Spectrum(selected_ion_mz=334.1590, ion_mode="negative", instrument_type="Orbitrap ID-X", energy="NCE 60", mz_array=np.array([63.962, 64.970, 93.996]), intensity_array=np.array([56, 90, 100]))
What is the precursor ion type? [M-H]-. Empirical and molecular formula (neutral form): C17H25N3O2S. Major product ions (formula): 93.996 CH4NO2S-; 64.970 HO2S-; 63.962 O2S-. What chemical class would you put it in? Indoles. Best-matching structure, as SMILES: c1(CCS(=O)(=O)NC)ccc2[nH]cc(C3CCN(C)CC3)c2c1. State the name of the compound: naratriptan.
